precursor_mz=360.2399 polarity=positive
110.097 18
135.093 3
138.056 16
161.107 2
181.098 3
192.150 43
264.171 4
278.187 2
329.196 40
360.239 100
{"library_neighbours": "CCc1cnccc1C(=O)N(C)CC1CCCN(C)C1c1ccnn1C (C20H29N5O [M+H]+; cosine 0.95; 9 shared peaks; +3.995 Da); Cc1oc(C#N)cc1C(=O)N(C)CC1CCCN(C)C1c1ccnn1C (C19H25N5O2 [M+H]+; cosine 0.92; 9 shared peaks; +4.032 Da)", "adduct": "[M+H]+", "formula": "C19H29N5O2", "fragments": "329.196 C18H25N4O2+, 264.171 C14H22N3O2+, 192.150 C11H18N3+, 181.098 C9H13N2O2+, 138.056 C7H8NO2+, 110.097 C7H12N+", "smiles": "c1cc(C2C(CN(C)C(=O)c3c(C)noc3CC)CCCN2C)n(C)n1", "instrument": "Bruker timsTOF Pro 2", "collision_energy": "20 eV", "ccs": "189.0"}
